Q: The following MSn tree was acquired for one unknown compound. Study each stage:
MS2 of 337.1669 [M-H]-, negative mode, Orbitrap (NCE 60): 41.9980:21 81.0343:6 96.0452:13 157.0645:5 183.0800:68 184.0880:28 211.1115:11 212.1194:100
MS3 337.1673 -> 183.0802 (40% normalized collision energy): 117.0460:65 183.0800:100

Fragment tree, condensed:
C19H21N4O2- -(C8H12NO2)-> C11H9N3-
formula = C19H22N4O2
smiles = O=C1CCCC(C(=O)Nc2ccc(-c3ncc4n3CCCC4)cc2)N1
